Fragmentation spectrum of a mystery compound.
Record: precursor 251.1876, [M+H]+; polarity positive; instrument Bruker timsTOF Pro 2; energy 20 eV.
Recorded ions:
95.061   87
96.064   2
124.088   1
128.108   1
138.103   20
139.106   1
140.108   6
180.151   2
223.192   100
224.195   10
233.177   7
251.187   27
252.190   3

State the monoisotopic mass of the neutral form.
250.1794
What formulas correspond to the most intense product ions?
233.177 C13H21N4+, 223.192 C12H23N4+, 140.108 C8H14NO+, 138.103 C7H12N3+, 95.061 C5H7N2+
Losses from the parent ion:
H2O (water) to 233.177, CO (carbon monoxide) to 223.192
Elemental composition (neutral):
C13H22N4O
Note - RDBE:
5
Structural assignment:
CCCC1(C)C(=O)NCCN1Cc1ccn(C)n1
